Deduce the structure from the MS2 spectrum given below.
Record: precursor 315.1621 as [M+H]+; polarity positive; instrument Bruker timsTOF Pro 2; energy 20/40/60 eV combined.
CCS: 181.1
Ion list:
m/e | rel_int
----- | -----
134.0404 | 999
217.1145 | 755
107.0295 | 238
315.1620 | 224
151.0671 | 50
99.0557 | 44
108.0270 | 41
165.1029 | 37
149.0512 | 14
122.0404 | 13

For [M+H]+ the neutral molecule weighs 315.1621 - 1.0073 = 314.1548.
35 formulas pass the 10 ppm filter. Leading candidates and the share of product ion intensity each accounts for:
C17H19FN4O +1.7 ppm, 98%
C10H16F2N10 +6.6 ppm, 94%
C12H22N6O2S +7.4 ppm, 87%
Formula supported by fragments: C17H19FN4O, +1.7 ppm, RDBE 10.
Major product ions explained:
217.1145 C13H14FN2+, loss of C4H6N2O
151.0671 C8H8FN2+, loss of C9H12N2O
134.0404 C8H5FN+, loss of C9H15N3O
107.0295 C7H4F+, loss of C10H16N4O
99.0557 C4H7N2O+, loss of C13H13FN2
Substructures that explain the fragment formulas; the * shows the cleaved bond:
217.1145 *C1CCCC1NCc1ccc(C#N)c(F)c1
151.0671 *NCc1ccc(C#N)c(F)c1
134.0404 *Cc1ccc(C#N)c(F)c1
107.0295 *Cc1ccc(*)c(F)c1
The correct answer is 2-fluoro-4-({[(1S,2R)-2-[(1-methyl-1H-pyrazol-4-yl)oxy]cyclopentyl]amino}methyl)benzonitrile, C17H19FN4O, SMILES Cn1cc(OC2CCCC2NCc2ccc(C#N)c(F)c2)cn1.
